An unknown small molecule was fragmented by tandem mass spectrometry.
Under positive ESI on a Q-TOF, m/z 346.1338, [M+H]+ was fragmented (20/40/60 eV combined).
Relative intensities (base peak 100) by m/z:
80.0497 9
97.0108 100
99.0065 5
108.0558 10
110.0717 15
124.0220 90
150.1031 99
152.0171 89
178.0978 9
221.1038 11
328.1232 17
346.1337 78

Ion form [M+H]+; neutral M computed as 346.1338 - 1.0073 = 345.1265.
Filtering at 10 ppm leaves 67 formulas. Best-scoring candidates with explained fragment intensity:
C13H20FN5O3S -1.6 ppm, 100%
C16H19N5O2S +1.7 ppm, 100%
C14H24N3O3PS -3.1 ppm, 100%
C15H24ClN3O2S -3.6 ppm, 98%
Tied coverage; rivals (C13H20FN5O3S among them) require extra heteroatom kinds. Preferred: C16H19N5O2S, +1.7 ppm, RDBE 10.
Product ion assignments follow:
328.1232 C16H18N5OS+, loss of water (H2O)
221.1038 C10H13N4O2+, loss of C6H7NS
178.0978 C9H12N3O+, loss of C7H8N2OS
152.0171 C7H6NOS+, loss of C9H14N4O
150.1031 C8H12N3+, loss of C8H8N2O2S
124.0220 C6H6NS+, loss of C10H14N4O2
110.0717 C5H8N3+, loss of C11H12N2O2S
108.0558 C5H6N3+, loss of C11H14N2O2S
80.0497 C5H6N+, loss of C11H14N4O2S
Substructures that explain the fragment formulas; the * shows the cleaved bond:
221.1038 *C(=O)NC1CCCN(c2ccn(C)n2)C1=O
178.0978 *C1CCCN(c2ccn(C)n2)C1=O
152.0171 *C(=O)c1scnc1C1CC1
124.0220 *c1scnc1C1CC1
Conclusion: 4-cyclopropyl-N-[1-(1-methyl-1H-pyrazol-3-yl)-2-oxopiperidin-3-yl]-1,3-thiazole-5-carboxamide, C16H19N5O2S, Cn1ccc(N2CCCC(NC(=O)c3scnc3C3CC3)C2=O)n1.
